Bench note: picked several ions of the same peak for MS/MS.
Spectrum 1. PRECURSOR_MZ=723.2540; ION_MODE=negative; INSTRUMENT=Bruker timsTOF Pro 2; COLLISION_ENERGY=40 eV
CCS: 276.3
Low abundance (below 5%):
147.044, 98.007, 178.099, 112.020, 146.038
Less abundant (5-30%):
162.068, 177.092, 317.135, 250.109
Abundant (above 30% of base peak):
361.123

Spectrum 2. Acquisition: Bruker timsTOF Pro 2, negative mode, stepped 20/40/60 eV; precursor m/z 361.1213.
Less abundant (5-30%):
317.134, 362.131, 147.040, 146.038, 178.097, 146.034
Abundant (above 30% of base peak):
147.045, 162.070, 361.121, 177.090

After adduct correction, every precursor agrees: 362.1306 from 723.2540 as [2M-H]-, 362.1286 from 361.1213 as [M-H]-.
- Identify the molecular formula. C18H22N2O4S
- Interpreted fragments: from the [M-H]- precursor, 317.134 C17H21N2O2S-; 162.070 C10H10O2-; 147.045 C9H7O2-; 146.038 C9H6O2-
- SMILES: c1(CN2CCc3cc(OC)c(OC)cc3C2CC(=O)O)cnc(C)s1
